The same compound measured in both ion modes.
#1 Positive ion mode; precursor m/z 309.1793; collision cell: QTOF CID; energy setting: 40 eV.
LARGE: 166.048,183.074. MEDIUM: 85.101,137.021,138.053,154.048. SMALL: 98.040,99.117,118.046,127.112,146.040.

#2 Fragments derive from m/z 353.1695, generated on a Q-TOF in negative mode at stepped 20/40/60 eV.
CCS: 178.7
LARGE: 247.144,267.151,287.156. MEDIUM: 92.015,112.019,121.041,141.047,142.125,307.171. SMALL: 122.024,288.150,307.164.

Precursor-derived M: 308.1720 from 309.1793 as [M+H]+; 308.1713 from 353.1695 as [M+HCOO]-.
Formula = C14H23F3N2O2
Fragments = from the [M+HCOO]- precursor, 287.156 C14H21F2N2O2-; 267.151 C14H20FN2O2-; 247.144 C14H19N2O2-; 121.041 C6H5N2O-; 92.015 C5H2NO-
Smiles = NC(=O)C1CN(C(=O)CC(C)C(C)(C)C)CC1C(F)(F)F
